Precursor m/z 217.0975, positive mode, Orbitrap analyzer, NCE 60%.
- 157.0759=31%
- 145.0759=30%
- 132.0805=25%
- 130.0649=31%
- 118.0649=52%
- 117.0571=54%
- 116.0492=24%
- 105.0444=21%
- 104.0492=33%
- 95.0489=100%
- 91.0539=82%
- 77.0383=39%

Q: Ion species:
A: [M+H]+
Q: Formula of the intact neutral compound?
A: C12H12N2O2
Q: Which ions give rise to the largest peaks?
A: 157.0759 C10H9N2+, 145.0759 C9H9N2+, 105.0444 C6H5N2+, 77.0383 C6H5+
Q: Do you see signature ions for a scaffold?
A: 77.0383 = phenyl
Q: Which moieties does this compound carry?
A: carboxylic acid; benzene ring; pyrazole
Q: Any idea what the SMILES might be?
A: CCc1c(C(=O)O)cnn1-c1ccccc1
Q: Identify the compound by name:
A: 5-ethyl-1-phenyl-1H-pyrazole-4-carboxylic acid
